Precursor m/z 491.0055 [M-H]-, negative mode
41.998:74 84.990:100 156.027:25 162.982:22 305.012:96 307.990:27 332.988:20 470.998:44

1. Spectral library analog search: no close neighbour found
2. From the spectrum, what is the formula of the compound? C17H9ClF8N2O4
3. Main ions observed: 470.998 C17H7ClF7N2O4-, 332.988 C10H4ClF6N2O2-, 162.982 C3F5O2-, 156.027 C7H4F2NO-, 84.990 CF3O-, 41.998 CNO-
4. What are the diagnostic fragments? 41.998 = cyanate
5. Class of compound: Benzenoids / Phenol ethers
6. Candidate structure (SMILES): O=C(NC(=O)c1c(F)cccc1F)Nc1ccc(OC(F)(F)C(F)OC(F)(F)F)c(Cl)c1
7. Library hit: Novaluron
8. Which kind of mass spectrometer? Orbitrap ID-X
9. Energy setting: NCE 30%
